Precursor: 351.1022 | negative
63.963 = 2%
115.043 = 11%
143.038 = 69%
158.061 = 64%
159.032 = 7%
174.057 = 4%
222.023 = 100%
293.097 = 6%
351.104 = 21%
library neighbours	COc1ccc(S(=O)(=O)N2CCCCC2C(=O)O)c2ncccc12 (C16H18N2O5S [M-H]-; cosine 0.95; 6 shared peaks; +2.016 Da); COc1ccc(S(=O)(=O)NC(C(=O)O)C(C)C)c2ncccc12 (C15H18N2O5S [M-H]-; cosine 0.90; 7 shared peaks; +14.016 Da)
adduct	[M-H]-
formula	C16H20N2O5S
smiles	c1ccnc2c(S(=O)(=O)N(CC(=O)O)C(C)CC)ccc(OC)c12
instrument	Bruker timsTOF Pro 2
collision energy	stepped 20/40/60 eV
ccs	183.5
